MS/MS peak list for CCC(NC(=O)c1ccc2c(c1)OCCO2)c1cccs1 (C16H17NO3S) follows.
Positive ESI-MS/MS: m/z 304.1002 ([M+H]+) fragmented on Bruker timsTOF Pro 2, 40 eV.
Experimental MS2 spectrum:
91.054|5 "C7H7+"
97.011|100 "C5H5S+"
99.007|6
125.042|73 "C7H9S+"
127.038|4
137.060|26 "C8H9O2+"
163.039|21 "C9H7O3+"
180.067|3 "C9H10NO3+"
Ion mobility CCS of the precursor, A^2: 169.7
